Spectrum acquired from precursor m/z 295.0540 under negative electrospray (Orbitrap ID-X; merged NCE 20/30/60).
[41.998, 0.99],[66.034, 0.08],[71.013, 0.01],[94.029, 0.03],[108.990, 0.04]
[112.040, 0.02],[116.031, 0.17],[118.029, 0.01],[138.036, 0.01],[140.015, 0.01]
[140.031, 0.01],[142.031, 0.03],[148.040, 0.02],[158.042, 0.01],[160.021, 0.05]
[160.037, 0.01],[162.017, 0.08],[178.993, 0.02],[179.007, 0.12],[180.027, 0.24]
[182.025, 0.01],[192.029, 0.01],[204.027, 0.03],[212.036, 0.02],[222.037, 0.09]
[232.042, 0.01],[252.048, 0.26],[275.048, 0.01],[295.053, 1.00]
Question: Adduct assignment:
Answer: [M-H]-
Question: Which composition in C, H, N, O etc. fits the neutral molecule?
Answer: C10H11F3N2O5
Question: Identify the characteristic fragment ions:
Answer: 41.998 = cyanate
Question: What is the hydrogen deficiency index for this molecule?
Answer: 5
Question: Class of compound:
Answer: Nucleosides, nucleotides, and analogues > Pyrimidine nucleosides > Pyrimidine 2-deoxyribonucleosides
Question: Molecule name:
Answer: Trifluridine
Question: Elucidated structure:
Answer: c1(=O)[nH]c(=O)c(C(F)(F)F)cn1C1CC(O)C(CO)O1
